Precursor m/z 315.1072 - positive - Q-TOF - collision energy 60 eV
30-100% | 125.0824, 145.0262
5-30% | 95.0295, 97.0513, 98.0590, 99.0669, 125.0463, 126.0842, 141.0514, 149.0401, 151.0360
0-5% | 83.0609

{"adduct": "[M+H]+", "neutral_mass": "314.0991", "precursor_ion": "C13H14F3N4O2+", "fragments": "149.0401 C9H6FO+, 145.0262 C7H4F3+, 141.0514 C8H7F2+, 125.0824 C5H9N4+, 125.0463 C4H5N4O+, 99.0669 C3H7N4+, 97.0513 C3H5N4+", "formula": "C13H13F3N4O2", "rdbe": "8", "groups": "amide, benzene ring, trifluoromethyl", "name": "N-(4-methyl-4H-1,2,4-triazol-3-yl)-2-[4-(trifluoromethyl)phenoxy]propanamide", "smiles": "CC(Oc1ccc(C(F)(F)F)cc1)C(=O)Nc1nncn1C"}
